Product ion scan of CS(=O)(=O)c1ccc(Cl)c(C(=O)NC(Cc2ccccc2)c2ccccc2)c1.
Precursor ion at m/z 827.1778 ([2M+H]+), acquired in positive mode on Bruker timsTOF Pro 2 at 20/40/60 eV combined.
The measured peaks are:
mz,intensity,formula
181.1020,100,C14H13+
233.9987,26,C8H9ClNO3S+
414.0931,77,C22H21ClNO3S+
